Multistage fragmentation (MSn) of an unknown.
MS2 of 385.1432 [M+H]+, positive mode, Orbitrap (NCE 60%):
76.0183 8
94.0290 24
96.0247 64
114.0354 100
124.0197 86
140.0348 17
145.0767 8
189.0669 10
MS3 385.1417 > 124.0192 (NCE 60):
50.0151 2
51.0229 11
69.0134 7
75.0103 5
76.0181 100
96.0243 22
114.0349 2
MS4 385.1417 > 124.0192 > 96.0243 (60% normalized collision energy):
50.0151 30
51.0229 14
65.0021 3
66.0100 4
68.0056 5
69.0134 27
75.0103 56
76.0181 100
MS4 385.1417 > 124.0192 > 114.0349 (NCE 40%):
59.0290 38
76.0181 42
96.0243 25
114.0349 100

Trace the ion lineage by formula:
C18H18FN6O3+ -(C12H15N5O2)-> C6H3FNO+ -(CO)-> C5H3FN+
Question: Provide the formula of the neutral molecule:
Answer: C18H17FN6O3
Question: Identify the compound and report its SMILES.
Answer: CCN(CCc1cn(-c2cncc(C(=O)O)c2)nn1)C(=O)c1cncc(F)c1
